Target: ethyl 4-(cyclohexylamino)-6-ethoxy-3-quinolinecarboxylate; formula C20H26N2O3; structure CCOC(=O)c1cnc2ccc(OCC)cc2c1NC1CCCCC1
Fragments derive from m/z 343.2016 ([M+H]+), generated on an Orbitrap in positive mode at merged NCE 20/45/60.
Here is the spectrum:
strong (>30%): 215.0814 [C12H11N2O2+] 233.0920 [C12H13N2O3+] 343.2011 [C20H27N2O3+]
medium (5-30%): 172.0756 [C11H10NO+] 187.0501 261.1232 [C14H17N2O3+]
weak (<5%): 55.0541 [C4H7+] 205.0607 315.1703 [C18H23N2O3+]
